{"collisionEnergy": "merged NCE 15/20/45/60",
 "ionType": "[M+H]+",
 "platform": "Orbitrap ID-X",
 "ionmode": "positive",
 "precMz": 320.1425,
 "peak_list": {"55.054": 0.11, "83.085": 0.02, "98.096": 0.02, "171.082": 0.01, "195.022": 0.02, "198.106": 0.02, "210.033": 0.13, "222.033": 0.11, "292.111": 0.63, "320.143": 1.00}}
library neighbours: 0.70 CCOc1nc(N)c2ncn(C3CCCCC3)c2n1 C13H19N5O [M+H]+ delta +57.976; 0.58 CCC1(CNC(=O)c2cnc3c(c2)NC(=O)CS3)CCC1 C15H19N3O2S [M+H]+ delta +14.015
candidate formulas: C16H21N3O2S (-0.7 ppm), C13H19F2N3O4 (+2.7 ppm), C12H24ClF2NO4 (-3.0 ppm), C10H24Cl2FN5O (+3.2 ppm), C9H24ClFN5O2P (+3.8 ppm); 22 CHNOPSFCl formulas within 5 ppm
formula: C16H21N3O2S
smiles: CC1CCCN(c2ncnc3sc(C(=O)OCC)c(C)c23)C1
name: ethyl 5-methyl-4-(3-methyl-1-piperidinyl)thieno[2,3-d]pyrimidine-6-carboxylate
